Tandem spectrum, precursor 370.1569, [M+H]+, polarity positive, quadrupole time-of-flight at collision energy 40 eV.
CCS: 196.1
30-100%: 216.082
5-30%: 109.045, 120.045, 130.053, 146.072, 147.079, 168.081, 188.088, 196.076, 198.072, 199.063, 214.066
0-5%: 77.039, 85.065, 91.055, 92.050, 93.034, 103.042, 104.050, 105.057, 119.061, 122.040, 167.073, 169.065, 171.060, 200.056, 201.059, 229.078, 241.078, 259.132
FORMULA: C20H20FN3O3
FRAGMENTS: 216.082 C13H11FNO+; 198.072 C13H9FN+; 146.072 C8H8N3+; 120.045 C7H6NO+; 109.045 C7H6F+
SMILES: c1ccc(Oc2ccccc2NCc2noc(C3CCOCC3)n2)cc1F
